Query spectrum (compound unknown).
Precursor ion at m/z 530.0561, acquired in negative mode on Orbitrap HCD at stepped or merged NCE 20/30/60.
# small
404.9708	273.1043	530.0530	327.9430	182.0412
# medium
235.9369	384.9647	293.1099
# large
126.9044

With [M-H]- as the ion type, we get M = 530.0561 + 1.0073 = 531.0634.
The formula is C21H21F3IN3O2 (+0.6 ppm, RDBE 11).
Working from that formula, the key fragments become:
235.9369 C6H4FIN-, loss of C15H16F2N2O2
126.9044 I-, loss of C21H20F3N3O2; iodide
Matched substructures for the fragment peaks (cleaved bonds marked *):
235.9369 *Nc1ccc(I)cc1F
Result: Cobimetinib | C21H21F3IN3O2 | C1N(C(=O)c2ccc(F)c(F)c2Nc2ccc(I)cc2F)CC1(O)C1CCCCN1
